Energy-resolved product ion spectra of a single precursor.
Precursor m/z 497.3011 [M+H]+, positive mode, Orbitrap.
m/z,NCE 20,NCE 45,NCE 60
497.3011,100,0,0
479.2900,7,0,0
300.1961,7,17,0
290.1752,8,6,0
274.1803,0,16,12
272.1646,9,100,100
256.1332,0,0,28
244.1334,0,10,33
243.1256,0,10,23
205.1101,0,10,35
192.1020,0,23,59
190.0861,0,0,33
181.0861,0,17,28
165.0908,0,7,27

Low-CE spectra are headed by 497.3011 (C29H41N2O5+); high-CE spectra are headed by 272.1646 (C17H22NO2+).
1. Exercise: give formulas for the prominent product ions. 300.1961 C19H26NO2+; 274.1803 C17H24NO2+; 272.1646 C17H22NO2+; 256.1332 C16H18NO2+; 244.1334 C15H18NO2+; 243.1256 C15H17NO2+; 205.1101 C12H15NO2+; 192.1020 C11H14NO2+
2. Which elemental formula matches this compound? C29H40N2O5
3. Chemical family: Alkaloids and derivatives / Emetine alkaloids
4. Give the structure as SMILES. CCC1C[N+]2([O-])CCc3cc(OC)c(OC)cc3C2CC1CC1NCCc2cc(OC)c(OC)cc21
5. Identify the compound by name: challenge-213
